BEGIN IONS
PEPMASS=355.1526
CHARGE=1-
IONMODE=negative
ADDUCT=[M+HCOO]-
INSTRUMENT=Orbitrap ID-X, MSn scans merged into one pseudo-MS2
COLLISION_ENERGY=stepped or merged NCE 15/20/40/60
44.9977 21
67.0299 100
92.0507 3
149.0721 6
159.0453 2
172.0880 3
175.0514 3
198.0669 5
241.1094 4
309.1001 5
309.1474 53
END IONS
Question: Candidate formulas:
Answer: C16H18N6O (+0.6 ppm), C13H27FN2OS2 (-1.6 ppm), C13H19FN6O2 (-3.1 ppm), C15H31ClS2 (-3.8 ppm), C14H28FO2PS (+4.0 ppm); 18 CHNOPSFCl formulas within 5 ppm
Question: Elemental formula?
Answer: C16H18N6O
Question: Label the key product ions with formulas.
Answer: 309.1474 C16H17N6O-; 241.1094 C13H13N4O-; 198.0669 C11H8N3O-; 149.0721 C8H9N2O-; 67.0299 C3H3N2-
Question: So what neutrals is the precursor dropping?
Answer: CH2O2 (formic acid from the adduct) to 309.1474
Question: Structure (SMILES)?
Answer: Cc1cc(NC(=O)Nc2ccc(Cn3ccnc3)cc2)nn1C
